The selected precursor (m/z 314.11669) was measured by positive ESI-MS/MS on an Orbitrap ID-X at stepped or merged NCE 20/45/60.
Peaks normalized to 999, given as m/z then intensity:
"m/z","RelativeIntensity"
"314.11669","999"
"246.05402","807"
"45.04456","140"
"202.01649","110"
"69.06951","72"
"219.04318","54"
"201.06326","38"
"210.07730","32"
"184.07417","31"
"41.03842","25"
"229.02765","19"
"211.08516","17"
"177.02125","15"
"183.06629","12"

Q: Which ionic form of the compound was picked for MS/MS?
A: [M+H]+
Q: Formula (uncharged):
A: C16H16ClN5
Q: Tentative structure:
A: Clc1ccccc1-n1ncc2c(NC3CCCC3)ncnc21
